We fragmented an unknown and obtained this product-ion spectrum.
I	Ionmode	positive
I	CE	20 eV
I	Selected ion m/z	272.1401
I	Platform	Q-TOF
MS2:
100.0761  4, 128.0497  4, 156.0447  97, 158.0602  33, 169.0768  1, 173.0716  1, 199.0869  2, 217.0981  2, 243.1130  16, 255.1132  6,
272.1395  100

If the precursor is [M+H]+, then M = 272.1401 - 1.0073 = 271.1328 Da.
10 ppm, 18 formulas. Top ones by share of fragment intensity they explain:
C7H19ClFN7O +1.7 ppm, 97%
C15H17N3O2 +2.8 ppm, 100%
C7H21N5O4S +5.2 ppm, 38%
C10H18ClN7 +5.9 ppm, 73%
C8H14FN9O +8.4 ppm, 84%
Fragments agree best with C15H17N3O2, which has 9 rings plus double bonds and a +2.8 ppm error.
My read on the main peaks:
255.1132 C15H15N2O2+, loss of ammonia (H3N)
243.1130 C14H15N2O2+, loss of CH3N
158.0602 C10H8NO+, loss of C5H10N2O
156.0447 C10H6NO+, loss of C5H12N2O
128.0497 C9H6N+, loss of C6H12N2O2
100.0761 C5H10NO+, loss of C10H8N2O; methylene-morpholinium
Substructures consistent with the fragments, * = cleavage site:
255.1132 *CC1CN(C(=O)c2cccc3ncccc23)CCO1
243.1130 *C1CN(C(=O)c2cccc3ncccc23)CCO1
158.0602 *C(=O)c1cccc2ncccc12
156.0447 *C(=O)c1cccc2ncccc12
It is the C15H17N3O2 compound drawn as NCC1CN(C(=O)c2cccc3ncccc23)CCO1.
